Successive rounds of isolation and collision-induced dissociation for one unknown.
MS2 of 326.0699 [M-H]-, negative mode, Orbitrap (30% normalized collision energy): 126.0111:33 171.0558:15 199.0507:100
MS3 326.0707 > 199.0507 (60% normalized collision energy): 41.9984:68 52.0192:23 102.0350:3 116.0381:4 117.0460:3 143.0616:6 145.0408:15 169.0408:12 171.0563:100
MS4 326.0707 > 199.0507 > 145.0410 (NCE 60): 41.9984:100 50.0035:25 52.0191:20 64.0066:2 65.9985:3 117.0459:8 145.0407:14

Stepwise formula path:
C17H13ClN3O2- -(C6H6ClN)-> C11H7N2O2- -(C3H2O)-> C8H5N2O-
MolecularFormula: C17H14ClN3O2
Please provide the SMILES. O=C(CCc1nc(=O)c2ccccc2[nH]1)Nc1cccc(Cl)c1
